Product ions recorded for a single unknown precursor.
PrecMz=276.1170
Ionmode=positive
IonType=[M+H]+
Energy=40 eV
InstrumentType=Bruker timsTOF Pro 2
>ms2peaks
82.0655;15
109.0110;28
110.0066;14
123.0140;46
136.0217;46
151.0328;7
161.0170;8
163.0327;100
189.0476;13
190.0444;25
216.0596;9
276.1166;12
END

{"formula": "C14H17N3OS", "name": "2-(4-methoxypiperidin-1-yl)-6-(thiophen-2-yl)pyrazine", "smiles": "COC1CCN(c2cncc(-c3cccs3)n2)CC1"}
